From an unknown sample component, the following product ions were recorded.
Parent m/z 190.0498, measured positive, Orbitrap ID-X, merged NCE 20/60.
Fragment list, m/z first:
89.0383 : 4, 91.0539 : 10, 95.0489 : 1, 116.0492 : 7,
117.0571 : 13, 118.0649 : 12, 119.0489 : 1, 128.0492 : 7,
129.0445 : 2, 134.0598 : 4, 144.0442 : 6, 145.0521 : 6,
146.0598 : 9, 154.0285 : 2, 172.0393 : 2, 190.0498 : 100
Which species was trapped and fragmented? [M+H]+. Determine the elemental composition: C10H7NO3. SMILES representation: O=C(O)c1ccc(O)c2ncccc12.
